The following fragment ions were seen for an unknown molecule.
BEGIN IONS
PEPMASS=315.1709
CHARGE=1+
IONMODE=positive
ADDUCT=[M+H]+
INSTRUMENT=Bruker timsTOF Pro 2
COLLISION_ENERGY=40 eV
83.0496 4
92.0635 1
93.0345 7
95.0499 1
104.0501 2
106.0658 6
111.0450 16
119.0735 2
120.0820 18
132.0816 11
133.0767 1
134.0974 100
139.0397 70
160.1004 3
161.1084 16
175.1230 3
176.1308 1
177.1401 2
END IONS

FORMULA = C18H22N2O3
GROUPS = carboxylic acid; tertiary amine; aniline nitrogen; benzene ring; piperazine; furan
SMILES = Cc1cc(CN2CCN(c3ccccc3)C(C)C2)oc1C(=O)O
